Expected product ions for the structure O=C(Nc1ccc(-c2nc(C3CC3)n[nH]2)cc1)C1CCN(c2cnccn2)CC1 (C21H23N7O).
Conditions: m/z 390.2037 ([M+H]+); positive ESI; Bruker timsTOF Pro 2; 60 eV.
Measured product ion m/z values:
79.0298:206[C4H3N2+] 107.0604:75[C6H7N2+] 108.0561:999[C5H6N3+] 134.0714:415[C7H8N3+] 162.1026:221[C9H12N3+] 172.0872:68[C10H10N3+] 199.0977:97[C11H11N4+] 201.1143:79[C11H13N4+]
